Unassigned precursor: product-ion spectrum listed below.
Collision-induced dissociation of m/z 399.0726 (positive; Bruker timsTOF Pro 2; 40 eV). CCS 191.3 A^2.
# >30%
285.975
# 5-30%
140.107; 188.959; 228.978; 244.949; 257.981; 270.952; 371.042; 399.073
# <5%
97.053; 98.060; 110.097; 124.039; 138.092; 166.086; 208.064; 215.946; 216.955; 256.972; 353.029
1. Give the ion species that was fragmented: [M+H]+
2. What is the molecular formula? C17H20BrFN2O3
3. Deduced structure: Fc1cc(NC(=O)c2oc(CC(C)C)nc2C)c(OCC)cc1Br
4. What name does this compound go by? N-(4-bromo-2-ethoxy-5-fluorophenyl)-4-methyl-2-(2-methylpropyl)-1,3-oxazole-5-carboxamide
